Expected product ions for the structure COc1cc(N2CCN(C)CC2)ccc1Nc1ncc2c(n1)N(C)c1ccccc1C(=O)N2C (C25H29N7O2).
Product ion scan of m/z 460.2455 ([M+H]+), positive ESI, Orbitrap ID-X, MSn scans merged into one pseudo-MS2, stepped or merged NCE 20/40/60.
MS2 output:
MID-SIZE PEAKS, 5 to 30%:
58.0652 [C3H8N+] / 70.0652 [C4H8N+] / 71.0730 [C4H9N+] / 134.0601 [C8H8NO+] / 136.0758 [C8H10NO+] / 146.0601 [C9H8NO+] / 147.0679 [C9H9NO+] / 148.0995 [C9H12N2+] / 176.0946 [C10H12N2O+] / 198.0664 [C11H8N3O+] / 199.0742 / 213.0775 [C11H9N4O+]
BIG PEAKS, over 30%:
162.0915 [C10H12NO+] / 191.1181 [C11H15N2O+] / 214.0978 / 460.2448 [C25H30N7O2+]
